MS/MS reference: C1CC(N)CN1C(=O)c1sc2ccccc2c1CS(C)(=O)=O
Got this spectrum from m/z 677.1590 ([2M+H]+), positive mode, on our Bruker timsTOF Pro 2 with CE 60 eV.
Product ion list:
(259.091 100); (191.018 24); (175.021 19); (84.071 5)
CCS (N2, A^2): 247.6
